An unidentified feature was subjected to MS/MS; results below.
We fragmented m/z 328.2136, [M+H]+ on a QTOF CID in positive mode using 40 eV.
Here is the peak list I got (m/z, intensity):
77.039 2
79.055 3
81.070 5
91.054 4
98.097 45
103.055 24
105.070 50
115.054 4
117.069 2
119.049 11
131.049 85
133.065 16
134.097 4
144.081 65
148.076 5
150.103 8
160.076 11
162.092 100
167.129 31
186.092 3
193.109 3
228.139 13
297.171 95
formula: C18H25N5O
smiles: CNCCc1ccccc1C(=O)N1CCCC(Cn2cncn2)C1
